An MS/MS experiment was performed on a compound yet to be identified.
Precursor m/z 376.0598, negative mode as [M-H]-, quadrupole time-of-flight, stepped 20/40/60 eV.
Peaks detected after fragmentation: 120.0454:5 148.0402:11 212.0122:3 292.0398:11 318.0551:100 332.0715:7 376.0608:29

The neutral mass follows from [M-H]- as 376.0598 + 1.0073 = 377.0671 Da.
Q: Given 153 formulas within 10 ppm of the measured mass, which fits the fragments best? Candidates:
C13H13F2N3O8 0.0 ppm, 100%
C9H9F6N7O3 -0.1 ppm, 100%
C17H8FN7O3 -0.5 ppm, 100%
C19H11F4NO3 -1.1 ppm, 100%
C18H16ClNO6 +1.2 ppm, 100%
The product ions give C18H16ClNO6 and C13H13F2N3O8 the same support; formula: C18H16ClNO6 (+1.2 ppm, RDBE 11).
Annotated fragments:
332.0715 C17H15ClNO4-, loss of carbon dioxide (CO2)
318.0551 C16H13ClNO4-, loss of C2H2O2
292.0398 C14H11ClNO4-, loss of C4H4O2
212.0122 C9H7ClNO3-, loss of C9H8O3
148.0402 C8H6NO2-, loss of C10H9ClO4
120.0454 C7H6NO-, loss of C11H9ClO5
Structural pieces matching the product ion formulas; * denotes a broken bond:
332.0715 *COc1cccc(CNC(=O)c2cc(Cl)c3c(c2)OCCO3)c1
318.0551 *Oc1cccc(CNC(=O)c2cc(Cl)c3c(c2)OCCO3)c1
212.0122 *NC(=O)c1cc(Cl)c2c(c1)OCCO2
148.0402 *Oc1cccc(CNC(*)=O)c1
So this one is 2-(3-{[(8-chloro-2,3-dihydro-1,4-benzodioxin-6-yl)formamido]methyl}phenoxy)acetic acid, C18H16ClNO6, with SMILES O=C(O)COc1cccc(CNC(=O)c2cc(Cl)c3c(c2)OCCO3)c1.
